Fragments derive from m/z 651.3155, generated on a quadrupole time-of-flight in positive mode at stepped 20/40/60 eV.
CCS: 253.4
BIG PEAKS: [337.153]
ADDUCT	[2M+Na]+
FORMULA	C18H22N2O3
RDBE	9
